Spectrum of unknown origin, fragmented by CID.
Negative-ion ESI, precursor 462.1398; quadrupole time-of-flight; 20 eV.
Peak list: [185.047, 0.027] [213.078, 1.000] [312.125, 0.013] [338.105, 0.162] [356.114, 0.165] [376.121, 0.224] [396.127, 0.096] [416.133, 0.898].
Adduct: [M+HCOO]-
Neutral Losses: CH2O2 (formic acid from the adduct) to 416.133
Formula: C20H18F3N5O2
Smiles: CCn1c(=O)c2ccccc2n2c(CNc3ccccc3OCC(F)(F)F)nnc12
